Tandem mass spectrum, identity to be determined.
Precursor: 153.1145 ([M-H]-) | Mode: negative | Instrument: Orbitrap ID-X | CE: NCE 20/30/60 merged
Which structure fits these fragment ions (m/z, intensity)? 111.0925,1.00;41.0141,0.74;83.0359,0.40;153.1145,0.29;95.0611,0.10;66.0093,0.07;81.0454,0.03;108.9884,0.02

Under [M-H]-, neutral M equals 153.1145 + 1.0073 = 154.1218 Da.
The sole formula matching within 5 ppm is C7H14N4, at -0.5 ppm with RDBE 3.
Key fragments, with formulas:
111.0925 C6H11N2-, loss of CH2N2
95.0611 C5H7N2-, loss of C2H6N2
83.0359 C2H3N4-, loss of C5H10
66.0093 C2N3-, loss of C5H13N
41.0141 CHN2-, loss of C6H12N2
Assign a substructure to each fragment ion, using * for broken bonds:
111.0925 *C(N)=NC(C)(C)CC
83.0359 *N=C(N)NC#N
66.0093 *N=C(*)NC#N
Compound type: Guanidines
Thus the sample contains Guancydine (C7H14N4), drawn as CCC(C)(C)N=C(N)NC#N.
